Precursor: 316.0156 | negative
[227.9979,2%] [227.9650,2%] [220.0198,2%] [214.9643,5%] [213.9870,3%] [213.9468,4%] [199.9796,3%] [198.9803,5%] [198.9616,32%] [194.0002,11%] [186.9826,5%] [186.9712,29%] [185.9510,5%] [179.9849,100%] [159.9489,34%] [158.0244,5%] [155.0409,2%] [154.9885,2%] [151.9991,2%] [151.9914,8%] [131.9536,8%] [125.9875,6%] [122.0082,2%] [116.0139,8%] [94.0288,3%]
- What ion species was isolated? [M-H]-
- Assigned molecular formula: C13H13Cl2NO4
- Assign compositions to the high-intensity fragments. 213.9468 C8H2Cl2NO2-, 198.9616 C8H3Cl2NO-, 194.0002 C9H5ClNO2-, 186.9712 C8H5Cl2O-, 185.9510 C7H2Cl2NO-, 179.9849 C8H3ClNO2-, 159.9489 C6H2Cl2O-, 131.9536 C5H2Cl2-
- Identify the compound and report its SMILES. COc1c(Cl)cc(C(=O)N(CC(=O)O)C2CC2)cc1Cl
- State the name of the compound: 2-[N-cyclopropyl-1-(3,5-dichloro-4-methoxyphenyl)formamido]acetic acid
- Instrument: Bruker timsTOF Pro 2
- Which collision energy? 60 eV
- CCS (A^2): 171.3
